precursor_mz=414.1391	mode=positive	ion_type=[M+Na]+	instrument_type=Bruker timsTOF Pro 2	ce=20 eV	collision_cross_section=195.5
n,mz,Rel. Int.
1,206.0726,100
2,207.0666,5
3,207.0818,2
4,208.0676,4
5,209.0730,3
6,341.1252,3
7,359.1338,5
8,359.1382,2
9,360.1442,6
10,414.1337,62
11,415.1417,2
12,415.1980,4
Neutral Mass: 391.1501
Precursor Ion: C18H25N5NaOS2+
Fragments: 206.0726 C8H13N3NaS+
Formula: C18H25N5OS2
Rdbe: 9
Groups: aniline nitrogen; urea; thiazole
Smiles: C(C)C1CCc2nc(NC(=O)N3CCCN(c4nccs4)CC3)sc2C1
